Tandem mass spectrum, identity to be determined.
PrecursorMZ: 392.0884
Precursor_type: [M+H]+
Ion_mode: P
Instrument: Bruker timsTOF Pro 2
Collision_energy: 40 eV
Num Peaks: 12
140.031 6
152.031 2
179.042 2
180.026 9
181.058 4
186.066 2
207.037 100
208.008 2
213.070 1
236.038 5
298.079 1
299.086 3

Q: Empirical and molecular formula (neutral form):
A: C18H15F2N3O3S
Q: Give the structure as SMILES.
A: CCS(=O)(=O)c1ccc(NC(=O)c2cnn(-c3ccc(F)cc3F)c2)cc1
Q: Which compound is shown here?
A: 1-(2,4-difluorophenyl)-N-[4-(ethanesulfonyl)phenyl]-1H-pyrazole-4-carboxamide
